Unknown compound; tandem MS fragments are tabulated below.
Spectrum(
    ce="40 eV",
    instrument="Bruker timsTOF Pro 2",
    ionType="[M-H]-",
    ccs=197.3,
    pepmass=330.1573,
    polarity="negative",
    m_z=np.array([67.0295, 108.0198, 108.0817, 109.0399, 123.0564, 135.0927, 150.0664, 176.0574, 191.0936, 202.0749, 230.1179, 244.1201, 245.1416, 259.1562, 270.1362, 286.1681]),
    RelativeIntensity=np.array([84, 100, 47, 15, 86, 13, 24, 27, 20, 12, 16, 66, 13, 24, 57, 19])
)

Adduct [M-H]- -> M = 330.1573 + 1.0073 = 331.1646 Da
36 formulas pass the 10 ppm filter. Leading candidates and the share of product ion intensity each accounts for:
C16H21N5O3 +0.4 ppm, 100%
C10H22N9O2P +3.5 ppm, 98%
C14H26N3O4P -4.6 ppm, 93%
C14H18FN9 -7.1 ppm, 97%
C16H21F4N3 -7.8 ppm, 81%
Fragments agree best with C16H21N5O3, which has 9 rings plus double bonds and a +0.4 ppm error.
Taking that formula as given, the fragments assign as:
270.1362 C14H16N5O-, loss of C2H4O2
244.1201 C12H14N5O-, loss of C4H6O2
176.0574 C7H6N5O-, loss of C9H14O2
150.0664 C7H8N3O-, loss of C9H12N2O2
123.0564 C6H7N2O-, loss of C10H13N3O2
108.0198 C4H2N3O-, loss of C12H18N2O2
67.0295 C3H3N2-, loss of C13H17N3O3
Answer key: 2-[4-(1-cyclopentyl-1H-pyrazole-5-amido)-1H-pyrazol-1-yl]-2-methylpropanoic acid (C16H21N5O3); SMILES C1CCC(n2nccc2C(=O)Nc2cnn(C(C)(C)C(=O)O)c2)C1
